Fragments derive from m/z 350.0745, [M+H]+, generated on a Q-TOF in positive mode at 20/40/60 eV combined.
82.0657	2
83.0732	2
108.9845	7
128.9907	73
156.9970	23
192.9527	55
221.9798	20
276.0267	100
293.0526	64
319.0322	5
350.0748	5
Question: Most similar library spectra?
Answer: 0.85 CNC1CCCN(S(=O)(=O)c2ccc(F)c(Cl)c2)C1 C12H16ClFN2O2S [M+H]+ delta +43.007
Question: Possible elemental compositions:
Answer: C11H11ClF3N7O (+1.9 ppm), C13H17ClFN3O3S (+2.6 ppm), C13H20Cl2F3NS (+7.6 ppm); 108 CHNOPSFCl formulas within 10 ppm
Question: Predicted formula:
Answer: C13H17ClFN3O3S
Question: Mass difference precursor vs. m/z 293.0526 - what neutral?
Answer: C2H3NO
Question: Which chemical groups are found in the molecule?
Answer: sulfonamide; urea; benzene ring; piperidine; aryl fluoride; aryl chloride
Question: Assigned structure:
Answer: CNC(=O)NC1CCCN(S(=O)(=O)c2ccc(F)c(Cl)c2)C1
